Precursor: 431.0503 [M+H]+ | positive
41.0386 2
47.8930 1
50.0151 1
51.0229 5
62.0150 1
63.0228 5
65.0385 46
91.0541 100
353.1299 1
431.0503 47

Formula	C22H15BrN4O
Fragments	91.0541 C7H7+
Smiles	O=c1c2ccccc2n2c(-c3ccc(Br)cc3)nnc2n1Cc1ccccc1
Instrument	Orbitrap ID-X, MSn scans merged into one pseudo-MS2
Collision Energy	merged NCE 20/40/45/60
